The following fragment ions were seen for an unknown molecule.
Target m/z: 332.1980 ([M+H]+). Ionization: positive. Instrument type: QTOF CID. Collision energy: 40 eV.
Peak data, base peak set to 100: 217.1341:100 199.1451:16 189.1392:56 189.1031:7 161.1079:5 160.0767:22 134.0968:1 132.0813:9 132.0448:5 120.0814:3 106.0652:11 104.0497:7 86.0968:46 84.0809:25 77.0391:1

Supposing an [M+H]+ ion, M works out to 332.1980 - 1.0073 = 331.1907 Da.
Candidate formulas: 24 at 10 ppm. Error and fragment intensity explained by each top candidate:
C18H25N3O3 +3.4 ppm, 100%
C12H26N7O2P +6.5 ppm, 89%
C11H22FN9O2 +8.1 ppm, 89%
Of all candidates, C18H25N3O3 explains the product ions best (+3.4 ppm, RDBE 8).
Can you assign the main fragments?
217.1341 C13H17N2O+, loss of C5H9NO2
199.1451 C10H19N2O2+, loss of C8H7NO
189.1392 C12H17N2+, loss of C6H9NO3
160.0767 C10H10NO+, loss of C8H16N2O2
106.0652 C7H8N+, loss of C11H18N2O3
86.0968 C5H12N+, loss of C13H14N2O3
84.0809 C5H10N+, loss of C13H16N2O3
Confirmed: CCN(CC(=O)N1CCOCC1)C1CCN(c2ccccc2)C1=O (C18H25N3O3).
